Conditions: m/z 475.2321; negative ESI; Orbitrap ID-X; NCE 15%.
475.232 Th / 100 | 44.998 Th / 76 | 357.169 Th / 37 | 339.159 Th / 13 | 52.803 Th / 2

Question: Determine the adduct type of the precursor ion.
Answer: [M+HCOO]-
Question: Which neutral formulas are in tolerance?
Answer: C17H35FN2O9 (+2.9 ppm), C13H35ClN10O2S (-3.4 ppm), C25H34O6 (-3.8 ppm); 53 CHNOPSFCl formulas within 5 ppm
Question: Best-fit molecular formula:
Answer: C25H34O6
Question: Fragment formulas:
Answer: 357.169 C21H25O5-, 339.159 C21H23O4-, 44.998 CHO2-
Question: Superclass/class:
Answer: Lipids and lipid-like molecules > Steroids and steroid derivatives > Hydroxysteroids
Question: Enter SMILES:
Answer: CCCC1OC2CC3C4CCC5=CC(=O)C=CC5(C)C4C(O)CC3(C)C2(C(=O)CO)O1
Question: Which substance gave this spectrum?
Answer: budesonide
